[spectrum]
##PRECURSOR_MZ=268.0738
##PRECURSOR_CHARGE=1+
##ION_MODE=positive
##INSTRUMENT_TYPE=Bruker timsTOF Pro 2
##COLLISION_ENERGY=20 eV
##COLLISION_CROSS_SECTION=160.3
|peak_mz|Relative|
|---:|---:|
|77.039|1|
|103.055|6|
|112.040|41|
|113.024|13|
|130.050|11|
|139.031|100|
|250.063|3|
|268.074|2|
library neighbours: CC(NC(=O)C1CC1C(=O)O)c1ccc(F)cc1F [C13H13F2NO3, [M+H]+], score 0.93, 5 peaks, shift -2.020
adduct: [M+H]+
formula: C13H14ClNO3
fragments: 139.031 C8H8Cl+; 130.050 C5H8NO3+; 113.024 C5H5O3+; 112.040 C5H6NO2+; 103.055 C8H7+
smiles: CC(NC(=O)C1CC1C(=O)O)c1ccccc1Cl
name: 2-{[1-(2-chlorophenyl)ethyl]carbamoyl}cyclopropane-1-carboxylic acid
